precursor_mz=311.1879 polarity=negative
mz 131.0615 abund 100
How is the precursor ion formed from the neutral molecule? [M-H]-
Give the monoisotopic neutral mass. 312.1950
Formula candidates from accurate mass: C18H24N4O (+0.5 ppm), C10H28N6O3S (+2.6 ppm), C13H24F4N4 (+4.7 ppm), C17H28O5 (+4.8 ppm), C11H29N4O4P (+8.1 ppm); 21 CHNOPSFCl formulas within 10 ppm
Give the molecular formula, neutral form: C18H24N4O
Fragmentation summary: 131.0615 C8H7N2-
Propose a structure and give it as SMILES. N(CC1CC1)(CC1CC1)C(=O)NCCc1nc2ccccc2[nH]1
Known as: 1-[2-(1H-1,3-benzodiazol-2-yl)ethyl]-3,3-bis(cyclopropylmethyl)urea
MS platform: Bruker timsTOF Pro 2
Which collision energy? 60 eV
CCS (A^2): 186.3
